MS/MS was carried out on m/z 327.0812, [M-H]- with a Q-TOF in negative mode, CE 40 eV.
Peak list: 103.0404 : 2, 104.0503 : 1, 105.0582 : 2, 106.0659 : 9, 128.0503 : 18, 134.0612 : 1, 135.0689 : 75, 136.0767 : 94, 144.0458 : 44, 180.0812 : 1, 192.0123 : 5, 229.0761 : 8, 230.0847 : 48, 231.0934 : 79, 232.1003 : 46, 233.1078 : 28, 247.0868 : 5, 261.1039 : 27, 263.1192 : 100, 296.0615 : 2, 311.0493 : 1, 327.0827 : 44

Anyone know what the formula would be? C17H16N2O3S
Detected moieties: methoxy; aniline nitrogen; sulfonamide; benzene ring; pyridine
Structure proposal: COCc1cccc(NS(=O)(=O)c2cccc3ncccc23)c1
Assigned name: N-[3-(methoxymethyl)phenyl]quinoline-5-sulfonamide
